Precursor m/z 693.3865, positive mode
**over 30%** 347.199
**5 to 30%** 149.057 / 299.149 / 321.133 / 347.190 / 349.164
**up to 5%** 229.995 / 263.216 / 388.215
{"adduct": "[2M+H]+", "neutral_mass": "346.1893", "formula": "C19H26N2O4", "smiles": "O(C)Cc1cccc(C(=O)N2CCC(C3CCC(C(N)=O)O3)CC2)c1", "instrument": "Bruker timsTOF Pro 2", "collision_energy": "20/40/60 eV combined", "ccs": "240.5"}
